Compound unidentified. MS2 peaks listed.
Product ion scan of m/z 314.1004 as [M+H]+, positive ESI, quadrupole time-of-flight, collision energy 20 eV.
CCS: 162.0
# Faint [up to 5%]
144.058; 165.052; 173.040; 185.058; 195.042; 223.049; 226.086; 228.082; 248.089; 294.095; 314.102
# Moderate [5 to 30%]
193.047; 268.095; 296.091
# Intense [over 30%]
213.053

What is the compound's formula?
C15H14F3NO3
Please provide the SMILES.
O=C(NC1(C(=O)O)CC1)C1CC1c1ccccc1C(F)(F)F
